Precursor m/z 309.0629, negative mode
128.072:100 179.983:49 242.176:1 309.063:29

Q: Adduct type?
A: [M-H]-
Q: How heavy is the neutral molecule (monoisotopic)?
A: 310.0696
Q: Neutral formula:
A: C12H14ClF3N2O2
Q: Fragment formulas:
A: 179.983 C6H2ClF3N-, 128.072 C6H10NO2-
Q: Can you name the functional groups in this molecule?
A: amide, alcohol, pyridine, trifluoromethyl, aryl chloride
Q: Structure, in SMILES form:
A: CC(C)C(O)CNC(=O)c1ncc(C(F)(F)F)cc1Cl
Q: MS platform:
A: Bruker timsTOF Pro 2
Q: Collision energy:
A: 20 eV
Q: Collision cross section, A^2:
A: 165.8
